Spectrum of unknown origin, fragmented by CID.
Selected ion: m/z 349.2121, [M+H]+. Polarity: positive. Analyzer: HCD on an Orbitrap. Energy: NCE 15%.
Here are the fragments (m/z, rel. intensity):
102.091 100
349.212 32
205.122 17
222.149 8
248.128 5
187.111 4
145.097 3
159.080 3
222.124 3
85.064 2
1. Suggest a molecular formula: C19H28N2O4
2. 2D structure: COc1ccc(C2(CNC(=O)NC3CCOCC3)CCOCC2)cc1
